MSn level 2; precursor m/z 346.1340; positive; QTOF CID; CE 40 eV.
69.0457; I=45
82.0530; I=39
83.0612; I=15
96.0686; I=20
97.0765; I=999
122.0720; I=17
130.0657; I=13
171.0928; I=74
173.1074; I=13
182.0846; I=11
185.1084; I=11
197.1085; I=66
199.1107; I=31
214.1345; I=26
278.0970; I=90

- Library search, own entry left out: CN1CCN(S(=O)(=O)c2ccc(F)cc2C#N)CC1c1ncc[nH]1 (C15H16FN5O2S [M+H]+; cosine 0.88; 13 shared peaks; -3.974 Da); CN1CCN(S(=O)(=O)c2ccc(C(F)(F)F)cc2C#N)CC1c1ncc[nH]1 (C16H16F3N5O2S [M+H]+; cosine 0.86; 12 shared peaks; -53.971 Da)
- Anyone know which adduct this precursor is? [M+H]+
- What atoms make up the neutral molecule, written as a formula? C16H19N5O2S
- Structure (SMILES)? Cc1cccc(S(=O)(=O)N2CCN(C)C(c3ncc[nH]3)C2)c1C#N
